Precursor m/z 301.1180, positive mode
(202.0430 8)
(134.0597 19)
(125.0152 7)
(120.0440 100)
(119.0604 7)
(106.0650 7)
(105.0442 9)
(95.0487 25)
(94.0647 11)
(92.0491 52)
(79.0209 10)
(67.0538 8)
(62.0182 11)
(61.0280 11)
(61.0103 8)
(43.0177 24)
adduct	[M+H]+
neutral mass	300.1110
formula	C16H16N2O4
class	Benzenoids / Benzene and substituted derivatives
groups	amide; alcohol; benzene ring
smiles	O=C(Nc1ccccc1)C(O)C(O)C(=O)Nc1ccccc1
instrument	Orbitrap ID-X
collision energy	NCE 60
